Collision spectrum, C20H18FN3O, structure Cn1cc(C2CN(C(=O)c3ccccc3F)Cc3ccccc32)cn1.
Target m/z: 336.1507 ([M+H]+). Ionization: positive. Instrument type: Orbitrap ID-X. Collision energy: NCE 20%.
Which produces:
strong (>30%): 83.060 123.024 197.107 254.097 336.150
